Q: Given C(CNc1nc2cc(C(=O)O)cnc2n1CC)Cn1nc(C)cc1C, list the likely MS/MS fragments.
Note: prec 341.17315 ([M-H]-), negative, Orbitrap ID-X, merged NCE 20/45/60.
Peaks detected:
• 95.06096=780
• 133.05149=218
• 145.05142=118
• 173.08256=190
• 177.04114=94
• 217.07226=115
• 313.14085=162
• 341.17181=1000
